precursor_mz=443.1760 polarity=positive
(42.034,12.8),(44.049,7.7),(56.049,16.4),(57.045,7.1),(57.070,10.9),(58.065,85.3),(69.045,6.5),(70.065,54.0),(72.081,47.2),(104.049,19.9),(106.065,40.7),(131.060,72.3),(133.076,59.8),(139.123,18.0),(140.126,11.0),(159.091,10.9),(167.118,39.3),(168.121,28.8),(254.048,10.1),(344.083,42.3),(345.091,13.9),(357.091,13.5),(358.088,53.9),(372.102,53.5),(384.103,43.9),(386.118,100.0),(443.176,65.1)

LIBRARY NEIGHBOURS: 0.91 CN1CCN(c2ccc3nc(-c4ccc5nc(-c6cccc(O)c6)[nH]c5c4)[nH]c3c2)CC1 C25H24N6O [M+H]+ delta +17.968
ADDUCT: [M+H]+
FORMULA: C25H23ClN6
FRAGMENTS: 386.118 C22H17ClN5+; 372.102 C21H15ClN5+; 358.088 C20H13ClN5+; 70.065 C4H8N+; 58.065 C3H8N+
CLASS: Phenylbenzimidazoles
GROUPS: tertiary amine; aniline nitrogen; benzene ring; piperazine; imidazole; aryl chloride
SMILES: CN1CCN(c2ccc3nc(-c4ccc5nc(-c6ccc(Cl)cc6)[nH]c5c4)[nH]c3c2)CC1
INSTRUMENT: Orbitrap ID-X
COLLISION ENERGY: 60% (normalized)
